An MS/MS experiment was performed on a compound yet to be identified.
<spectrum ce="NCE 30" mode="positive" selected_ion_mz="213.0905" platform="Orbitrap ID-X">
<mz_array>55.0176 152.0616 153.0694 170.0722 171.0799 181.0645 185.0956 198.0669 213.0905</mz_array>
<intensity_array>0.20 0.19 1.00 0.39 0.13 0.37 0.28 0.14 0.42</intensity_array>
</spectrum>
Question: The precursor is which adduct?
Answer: [M+H-H2O]+
Question: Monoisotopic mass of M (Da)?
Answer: 230.0943
Question: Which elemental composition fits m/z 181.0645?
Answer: C13H9O+
Question: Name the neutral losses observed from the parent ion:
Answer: CO (carbon monoxide) to 185.0956, CH4O (methanol) to 181.0645
Question: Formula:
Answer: C14H14O3
Question: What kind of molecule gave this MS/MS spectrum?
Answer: Phenylpropanoids and polyketides > Kavalactones
Question: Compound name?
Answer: Kawain
Question: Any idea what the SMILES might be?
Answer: COC1=CC(=O)OC(C=Cc2ccccc2)C1
Question: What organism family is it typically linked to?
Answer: Piperaceae
